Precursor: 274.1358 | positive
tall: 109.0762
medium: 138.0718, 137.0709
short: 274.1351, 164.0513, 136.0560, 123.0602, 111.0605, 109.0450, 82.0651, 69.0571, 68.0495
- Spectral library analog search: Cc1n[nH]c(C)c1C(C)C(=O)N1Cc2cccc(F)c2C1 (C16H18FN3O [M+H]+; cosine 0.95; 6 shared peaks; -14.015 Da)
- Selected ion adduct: [M+H]+
- Formulas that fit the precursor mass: C17H20ClN (+0.4 ppm), C15H16FN3O (+2.9 ppm), C7H20FN5O3S (+5.3 ppm), C10H19N5O2S (+9.4 ppm); 16 CHNOPSFCl formulas within 10 ppm
- Which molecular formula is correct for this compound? C15H16FN3O
- Which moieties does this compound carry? amide; benzene ring; pyrazole; aryl fluoride
- Structure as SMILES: Cc1n[nH]c(C)c1CC(=O)N1Cc2cccc(F)c2C1
- Which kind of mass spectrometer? Bruker timsTOF Pro 2
- CE: 40 eV
- Collision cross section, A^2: 170.7
